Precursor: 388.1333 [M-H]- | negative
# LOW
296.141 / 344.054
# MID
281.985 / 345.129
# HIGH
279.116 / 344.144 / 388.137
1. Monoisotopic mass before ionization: 389.1409
2. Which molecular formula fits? C19H23N3O4S
3. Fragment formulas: 345.129 C18H21N2O3S-, 344.144 C18H22N3O2S-
4. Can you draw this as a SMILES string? CSC1(CNC(=O)c2ccc(-n3ncc(C(=O)O)c3C)cc2)CCOCC1
5. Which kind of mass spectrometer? Bruker timsTOF Pro 2
6. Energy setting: 20 eV
7. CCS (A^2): 213.3
